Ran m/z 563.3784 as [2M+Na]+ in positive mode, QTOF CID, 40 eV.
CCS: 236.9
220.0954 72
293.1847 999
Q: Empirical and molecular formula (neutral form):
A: C14H26N2O3
Q: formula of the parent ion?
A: C28H52N4NaO6+
Q: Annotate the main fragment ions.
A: 293.1847 C14H26N2NaO3+, 220.0954 C10H15NNaO3+
Q: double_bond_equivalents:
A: 3
Q: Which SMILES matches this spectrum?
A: CCN(CC)C(=O)NC1CCCCCC1C(=O)OC
Q: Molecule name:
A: methyl 2-[(diethylcarbamoyl)amino]cycloheptane-1-carboxylate
